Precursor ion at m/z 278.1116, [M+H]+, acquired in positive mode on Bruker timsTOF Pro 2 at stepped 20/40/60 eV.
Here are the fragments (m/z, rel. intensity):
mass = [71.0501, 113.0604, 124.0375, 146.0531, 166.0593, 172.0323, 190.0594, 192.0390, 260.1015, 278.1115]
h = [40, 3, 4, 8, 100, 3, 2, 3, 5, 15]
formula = C11H14F3N3O2
smiles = Cn1nc(NC(=O)CC2CCCO2)cc1C(F)(F)F
